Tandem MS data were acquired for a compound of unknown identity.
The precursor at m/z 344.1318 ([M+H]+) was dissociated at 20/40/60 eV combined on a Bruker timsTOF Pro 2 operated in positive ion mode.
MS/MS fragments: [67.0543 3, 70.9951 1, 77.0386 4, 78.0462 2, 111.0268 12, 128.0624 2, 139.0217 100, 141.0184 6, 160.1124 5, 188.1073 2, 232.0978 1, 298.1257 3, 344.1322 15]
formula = C19H21NO3S
smiles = C1(C(=O)O)(c2ccccc2)CCN(C(=O)c2cc(C)sc2C)CC1
